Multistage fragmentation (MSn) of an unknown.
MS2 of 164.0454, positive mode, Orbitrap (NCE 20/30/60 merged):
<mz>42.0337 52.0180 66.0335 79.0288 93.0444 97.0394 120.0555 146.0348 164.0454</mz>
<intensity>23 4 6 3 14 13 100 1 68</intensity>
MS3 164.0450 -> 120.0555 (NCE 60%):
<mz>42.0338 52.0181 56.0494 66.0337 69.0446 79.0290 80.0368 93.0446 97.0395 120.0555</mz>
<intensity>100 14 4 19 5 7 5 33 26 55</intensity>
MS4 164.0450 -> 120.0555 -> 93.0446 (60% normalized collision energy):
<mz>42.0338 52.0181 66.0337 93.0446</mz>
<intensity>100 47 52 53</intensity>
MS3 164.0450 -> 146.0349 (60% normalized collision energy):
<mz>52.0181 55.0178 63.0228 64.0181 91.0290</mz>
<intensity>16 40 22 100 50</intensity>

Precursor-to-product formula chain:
C7H6N3O2+ -(CO2)-> C6H6N3+ -(CHN)-> C5H5N2+
C7H6N3O2+ -(H2O)-> C7H4N3O+
1. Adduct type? [M+H]+
2. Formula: C7H5N3O2
3. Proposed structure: O=C(O)c1cnc2cccnn12
